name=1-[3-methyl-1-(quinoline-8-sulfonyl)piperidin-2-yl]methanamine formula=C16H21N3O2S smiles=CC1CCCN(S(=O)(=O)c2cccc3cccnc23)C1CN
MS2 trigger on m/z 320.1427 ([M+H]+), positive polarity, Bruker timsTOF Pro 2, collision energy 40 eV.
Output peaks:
strong (>30%): 96.081 [C6H10N+] 128.050 [C9H6N+] 192.012 [C9H6NO2S+]
medium (5-30%): 95.086 [C7H11+] 98.097 [C6H12N+] 110.097 [C7H12N+] 111.105 [C7H13N+] 160.022 176.017 [C9H6NOS+] 209.039 [C9H9N2O2S+] 221.038 [C10H9N2O2S+] 291.117 [C15H19N2O2S+] 303.117 [C16H19N2O2S+]
weak (<5%): 67.055 [C5H7+] 82.066 [C5H8N+] 83.086 [C6H11+] 130.065 [C9H8N+] 178.031 194.009 235.054 [C11H11N2O2S+]
